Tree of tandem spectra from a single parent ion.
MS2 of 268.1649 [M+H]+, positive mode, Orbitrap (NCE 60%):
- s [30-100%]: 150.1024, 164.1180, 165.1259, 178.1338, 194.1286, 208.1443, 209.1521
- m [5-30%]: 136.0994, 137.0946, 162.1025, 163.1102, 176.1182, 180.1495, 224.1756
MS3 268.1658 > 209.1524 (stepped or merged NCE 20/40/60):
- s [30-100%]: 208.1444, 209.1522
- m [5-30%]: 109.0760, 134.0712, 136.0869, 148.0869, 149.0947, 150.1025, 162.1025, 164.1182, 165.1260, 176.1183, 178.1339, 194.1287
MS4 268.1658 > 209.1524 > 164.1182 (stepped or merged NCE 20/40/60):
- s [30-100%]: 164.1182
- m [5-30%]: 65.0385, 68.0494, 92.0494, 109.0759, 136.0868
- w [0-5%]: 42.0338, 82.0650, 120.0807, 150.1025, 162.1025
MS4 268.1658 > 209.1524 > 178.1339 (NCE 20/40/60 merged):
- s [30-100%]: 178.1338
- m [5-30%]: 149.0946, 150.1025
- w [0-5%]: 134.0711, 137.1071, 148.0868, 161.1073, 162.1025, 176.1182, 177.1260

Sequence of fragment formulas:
C13H22N3O3+ -(C2H3O2)-> C11H19N3O+ -(C2H5O)-> C9H14N3+
C13H22N3O3+ -(C2H3O2)-> C11H19N3O+ -(CH3O)-> C10H16N3+
Formula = C13H21N3O3
Smiles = CCN(CCO)c1cc(C(C)(C)C)nc(C(=O)O)n1
